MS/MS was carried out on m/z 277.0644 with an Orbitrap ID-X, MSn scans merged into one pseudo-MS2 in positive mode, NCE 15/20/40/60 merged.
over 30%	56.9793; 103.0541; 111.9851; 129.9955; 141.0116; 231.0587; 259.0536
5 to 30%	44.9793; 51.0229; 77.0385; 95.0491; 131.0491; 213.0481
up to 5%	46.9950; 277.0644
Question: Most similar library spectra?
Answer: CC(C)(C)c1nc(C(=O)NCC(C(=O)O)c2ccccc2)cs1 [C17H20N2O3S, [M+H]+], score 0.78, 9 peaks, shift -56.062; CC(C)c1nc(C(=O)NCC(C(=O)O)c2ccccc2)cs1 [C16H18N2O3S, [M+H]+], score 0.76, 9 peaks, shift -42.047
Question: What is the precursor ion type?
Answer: [M+H]+
Question: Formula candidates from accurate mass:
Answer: C13H12N2O3S (+0.9 ppm), C9H15ClF2O5 (-1.8 ppm), C11H14FO5P (+3.0 ppm), C10H16ClF3OS (+3.2 ppm), C8H7F3N6O2 (-4.1 ppm); 26 CHNOPSFCl formulas within 5 ppm
Question: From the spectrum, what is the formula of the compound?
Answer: C13H12N2O3S
Question: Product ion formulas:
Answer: 259.0536 C13H11N2O2S+, 231.0587 C12H11N2OS+, 213.0481 C12H9N2S+, 141.0116 C5H5N2OS+, 131.0491 C9H7O+, 111.9851 C4H2NOS+, 103.0541 C8H7+, 77.0385 C6H5+
Question: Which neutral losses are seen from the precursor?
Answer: H2O (water) to 259.0536; CH2O2 (formic acid (or H2O + CO)) to 231.0587
Question: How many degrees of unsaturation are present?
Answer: 9
Question: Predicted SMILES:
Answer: O=C(NCC(C(=O)O)c1ccccc1)c1cscn1
